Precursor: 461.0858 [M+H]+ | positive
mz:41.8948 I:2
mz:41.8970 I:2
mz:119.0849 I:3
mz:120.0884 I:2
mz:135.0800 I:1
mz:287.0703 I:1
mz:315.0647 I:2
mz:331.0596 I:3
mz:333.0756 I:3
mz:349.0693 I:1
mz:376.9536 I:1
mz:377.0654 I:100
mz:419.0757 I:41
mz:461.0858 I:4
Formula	C25H16O9
Precursor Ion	C25H17O9+
Neutral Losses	C2H2O (ketene) to 419.0757
Groups	carboxylic acid; ester; lactone; benzene ring
Smiles	CC(=O)Oc1ccc2c(c1)Oc1cc(OC(C)=O)ccc1C21OC(=O)c2cc(C(=O)O)ccc21
Name	5-Carboxyfluorescein diacetate
Instrument	Orbitrap ID-X
Collision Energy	merged NCE 20/30/60
